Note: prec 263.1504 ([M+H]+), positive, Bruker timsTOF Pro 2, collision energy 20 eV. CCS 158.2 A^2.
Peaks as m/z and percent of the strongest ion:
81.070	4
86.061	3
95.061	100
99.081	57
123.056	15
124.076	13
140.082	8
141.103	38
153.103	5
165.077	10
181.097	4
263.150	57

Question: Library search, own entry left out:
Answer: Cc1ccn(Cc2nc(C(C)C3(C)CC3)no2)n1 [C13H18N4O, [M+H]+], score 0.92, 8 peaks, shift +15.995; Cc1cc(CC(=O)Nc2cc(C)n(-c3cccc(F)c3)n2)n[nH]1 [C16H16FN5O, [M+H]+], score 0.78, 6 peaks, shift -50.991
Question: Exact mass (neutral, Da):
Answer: 262.1430
Question: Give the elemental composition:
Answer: C13H18N4O2
Question: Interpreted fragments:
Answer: 181.097 C9H13N2O2+; 165.077 C7H9N4O+; 153.103 C8H13N2O+; 141.103 C7H13N2O+; 123.056 C6H7N2O+; 99.081 C6H11O+; 95.061 C5H7N2+; 81.070 C6H9+
Question: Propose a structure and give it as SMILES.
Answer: Cc1ccn(Cc2nc(C(C)C3CCCO3)no2)n1
